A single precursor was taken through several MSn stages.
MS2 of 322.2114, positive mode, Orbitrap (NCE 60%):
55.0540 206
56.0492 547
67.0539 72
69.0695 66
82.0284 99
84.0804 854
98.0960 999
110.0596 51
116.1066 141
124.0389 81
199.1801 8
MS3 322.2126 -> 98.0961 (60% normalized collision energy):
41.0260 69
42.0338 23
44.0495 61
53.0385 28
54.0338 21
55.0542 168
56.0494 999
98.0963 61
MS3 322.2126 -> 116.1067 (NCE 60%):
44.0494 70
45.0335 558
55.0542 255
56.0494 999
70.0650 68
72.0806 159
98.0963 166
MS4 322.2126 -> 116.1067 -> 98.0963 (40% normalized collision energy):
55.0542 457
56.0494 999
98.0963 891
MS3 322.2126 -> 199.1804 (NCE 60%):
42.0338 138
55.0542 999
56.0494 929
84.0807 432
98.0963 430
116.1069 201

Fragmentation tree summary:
C17H28N3O3+ -(C11H16N2O3)-> C6H12N+
C17H28N3O3+ -(C11H14N2O2)-> C6H14NO+ -(H2O)-> C6H12N+
C17H28N3O3+ -(C6H5NO2)-> C11H23N2O+
adduct	[M+H]+
formula	C17H27N3O3
smiles	Cc1cc(CC(=O)N2CCC(OCCN3CCCC3)CC2)on1
